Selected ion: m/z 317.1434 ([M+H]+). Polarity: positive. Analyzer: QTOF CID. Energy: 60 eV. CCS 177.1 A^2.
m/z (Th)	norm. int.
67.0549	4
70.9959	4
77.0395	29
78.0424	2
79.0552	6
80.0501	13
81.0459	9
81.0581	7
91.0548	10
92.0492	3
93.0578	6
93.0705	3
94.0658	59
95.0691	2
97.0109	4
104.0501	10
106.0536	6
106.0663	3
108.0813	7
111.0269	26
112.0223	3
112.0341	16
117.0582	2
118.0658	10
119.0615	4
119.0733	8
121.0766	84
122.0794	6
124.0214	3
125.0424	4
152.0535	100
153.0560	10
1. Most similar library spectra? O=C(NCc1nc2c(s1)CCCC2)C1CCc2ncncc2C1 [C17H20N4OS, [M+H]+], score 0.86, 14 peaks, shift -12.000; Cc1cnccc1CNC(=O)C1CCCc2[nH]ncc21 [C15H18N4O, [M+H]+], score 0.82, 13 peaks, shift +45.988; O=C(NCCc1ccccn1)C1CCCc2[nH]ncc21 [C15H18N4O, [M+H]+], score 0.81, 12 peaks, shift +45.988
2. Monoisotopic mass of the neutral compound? 316.1358
3. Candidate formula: C16H20N4OS
4. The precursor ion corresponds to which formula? C16H21N4OS+
5. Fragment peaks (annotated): 152.0535 C8H10NS+, 121.0766 C7H9N2+, 106.0536 C6H6N2+, 104.0501 C7H6N+, 94.0658 C6H8N+, 81.0581 C5H7N+, 81.0459 C4H5N2+, 80.0501 C5H6N+
6. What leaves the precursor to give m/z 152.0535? C8H11N3O
7. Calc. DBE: 9
8. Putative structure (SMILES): C(NC(=O)C1CCc2cn[nH]c2C1)c1nc2c(s1)CCCC2
9. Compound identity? N-[(4,5,6,7-tetrahydro-1,3-benzothiazol-2-yl)methyl]-4,5,6,7-tetrahydro-1H-indazole-6-carboxamide
